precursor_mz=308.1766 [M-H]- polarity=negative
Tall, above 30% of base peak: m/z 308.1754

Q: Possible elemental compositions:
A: C19H23N3O (-0.8 ppm), C11H27N5O3S (+1.3 ppm), C11H25ClFN7 (-1.7 ppm), C14H23F4N3 (+3.4 ppm), C12H20FN9 (+4.2 ppm); 7 CHNOPSFCl formulas within 5 ppm
Q: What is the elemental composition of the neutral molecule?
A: C19H23N3O
Q: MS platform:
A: Orbitrap ID-X
Q: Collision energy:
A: NCE 20
